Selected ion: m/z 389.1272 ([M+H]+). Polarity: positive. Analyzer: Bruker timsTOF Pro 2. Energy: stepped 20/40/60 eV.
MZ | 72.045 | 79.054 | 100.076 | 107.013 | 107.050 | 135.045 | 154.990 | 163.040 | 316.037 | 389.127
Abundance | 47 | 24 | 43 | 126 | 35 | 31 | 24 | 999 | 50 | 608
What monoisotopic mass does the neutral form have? 388.1190. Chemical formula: C20H21ClN2O4. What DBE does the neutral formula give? 11. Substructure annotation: amide, benzene ring, aryl chloride. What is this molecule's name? N-[3-chloro-4-(diethylcarbamoyl)phenyl]-2,3-dihydro-1,4-benzodioxine-5-carboxamide. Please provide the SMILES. CCN(CC)C(=O)c1ccc(NC(=O)c2cccc3c2OCCO3)cc1Cl.
